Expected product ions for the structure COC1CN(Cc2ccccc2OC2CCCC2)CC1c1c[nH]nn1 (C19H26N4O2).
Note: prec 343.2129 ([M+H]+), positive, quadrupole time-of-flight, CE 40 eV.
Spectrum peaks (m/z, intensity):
77.0386:6 79.0542:5 107.0493:100 121.0650:2
